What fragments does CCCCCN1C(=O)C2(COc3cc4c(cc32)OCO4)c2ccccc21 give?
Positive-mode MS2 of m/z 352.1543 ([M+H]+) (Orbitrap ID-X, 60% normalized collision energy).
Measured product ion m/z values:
m/e = 107.013 130.065 137.023 158.060 159.068 196.076 224.071 252.066
rel_int = 27 18 100 49 27 38 16 18
annotation = [C6H3O2+] [C9H8N+] [C7H5O3+] [C10H8NO+] [C10H9NO+] [C13H10NO+] [C14H10NO2+] [C15H10NO3+]
